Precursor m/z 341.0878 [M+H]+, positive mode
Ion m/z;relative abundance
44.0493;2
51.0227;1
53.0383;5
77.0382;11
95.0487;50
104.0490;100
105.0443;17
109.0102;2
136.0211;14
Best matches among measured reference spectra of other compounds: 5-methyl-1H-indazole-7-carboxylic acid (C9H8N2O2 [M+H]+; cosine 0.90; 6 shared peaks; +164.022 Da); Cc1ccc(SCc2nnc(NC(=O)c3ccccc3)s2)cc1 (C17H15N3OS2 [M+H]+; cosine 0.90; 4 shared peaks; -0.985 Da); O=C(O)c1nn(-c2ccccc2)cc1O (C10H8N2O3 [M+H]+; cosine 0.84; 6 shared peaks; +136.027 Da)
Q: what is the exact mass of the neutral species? 340.0816
Give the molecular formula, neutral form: C17H16N4S2
Main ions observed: 136.0211 C7H6NS+, 104.0490 C7H6N+, 77.0382 C6H5+
What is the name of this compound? 4,5-bis(phenylimino)-1,3-dithiolan-2-one dimethylhydrazone
Give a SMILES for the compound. S1C(=NN(C)C)SC(=Nc2ccccc2)C1=Nc1ccccc1
MS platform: Orbitrap ID-X
CE: 60% (normalized)
